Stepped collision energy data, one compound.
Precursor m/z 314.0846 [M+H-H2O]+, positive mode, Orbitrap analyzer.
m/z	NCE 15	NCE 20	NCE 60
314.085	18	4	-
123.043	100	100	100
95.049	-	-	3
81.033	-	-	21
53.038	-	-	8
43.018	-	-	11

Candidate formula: C17H17NO4S
Which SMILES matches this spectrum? Cc1cc(C(=O)NCC(O)(c2ccoc2)c2cccs2)c(C)o1
